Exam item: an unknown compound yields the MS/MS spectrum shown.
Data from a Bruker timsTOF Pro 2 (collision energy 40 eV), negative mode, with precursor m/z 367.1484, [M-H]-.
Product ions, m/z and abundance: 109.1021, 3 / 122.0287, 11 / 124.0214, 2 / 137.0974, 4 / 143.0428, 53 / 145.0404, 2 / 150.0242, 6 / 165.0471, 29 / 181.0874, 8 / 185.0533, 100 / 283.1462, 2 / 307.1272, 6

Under [M-H]-, neutral M equals 367.1484 + 1.0073 = 368.1557 Da.
Got 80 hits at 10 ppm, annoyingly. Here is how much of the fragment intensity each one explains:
C18H22F2N2O4 +2.5 ppm, 100%
C18H25FN2O3S -3.6 ppm, 100%
C16H19F3N6O -4.3 ppm, 100%
Coverage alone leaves C18H22F2N2O4 and C16H19F3N6O tied. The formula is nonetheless C18H22F2N2O4 (+2.5 ppm, RDBE 8).
Given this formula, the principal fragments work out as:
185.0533 C8H7F2N2O-, loss of C10H14O3
181.0874 C10H13O3-, loss of C8H8F2N2O
165.0471 C8H6FN2O-, loss of C10H15FO3
143.0428 C6H5F2N2-, loss of C12H16O4
122.0287 C6H3FN2-, loss of C12H18FO4
Confirmed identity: 1-{[(5-acetamido-2,4-difluorophenyl)carbamoyl]methyl}cycloheptane-1-carboxylic acid, C18H22F2N2O4, CC(=O)Nc1cc(NC(=O)CC2(C(=O)O)CCCCCC2)c(F)cc1F
